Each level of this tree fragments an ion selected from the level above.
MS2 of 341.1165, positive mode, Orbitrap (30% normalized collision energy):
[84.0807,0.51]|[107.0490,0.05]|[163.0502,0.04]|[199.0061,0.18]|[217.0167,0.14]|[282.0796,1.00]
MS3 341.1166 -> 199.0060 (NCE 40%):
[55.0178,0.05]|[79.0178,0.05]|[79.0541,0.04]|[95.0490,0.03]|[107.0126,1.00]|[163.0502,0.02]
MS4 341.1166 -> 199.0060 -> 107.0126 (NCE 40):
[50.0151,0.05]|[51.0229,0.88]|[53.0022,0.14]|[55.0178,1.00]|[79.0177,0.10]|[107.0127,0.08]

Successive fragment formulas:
C15H21N2O5S+ -(C7H14N2O)-> C8H7O4S+ -(C2H4O2S)-> C6H3O2+
- Name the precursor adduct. [M+H]+
- Which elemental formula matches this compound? C15H20N2O5S
- Identify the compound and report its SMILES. CNC(=O)C1CCCCN1S(=O)(=O)c1cccc2c1OCCO2
